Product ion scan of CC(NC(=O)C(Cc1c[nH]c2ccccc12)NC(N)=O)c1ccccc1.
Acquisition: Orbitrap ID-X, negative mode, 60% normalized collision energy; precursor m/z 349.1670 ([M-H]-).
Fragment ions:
- strong [above 30% of base peak]: 41.9981 73.0404 177.1035
- medium [5-30%]: 71.0247 97.0405 99.0562 116.0504 130.0662 142.0662 162.0799
- weak [below 5%]: 97.0043 175.0873
